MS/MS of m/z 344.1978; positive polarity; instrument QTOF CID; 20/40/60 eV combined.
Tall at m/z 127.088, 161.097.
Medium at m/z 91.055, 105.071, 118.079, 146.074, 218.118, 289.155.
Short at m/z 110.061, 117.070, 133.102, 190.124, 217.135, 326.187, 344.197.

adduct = [M+H]+
formula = C19H25N3O3
groups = amide; benzene ring; alkyne
smiles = C#CCNC(=O)CCNC(=O)CNC(=O)c1ccc(C(C)(C)C)cc1
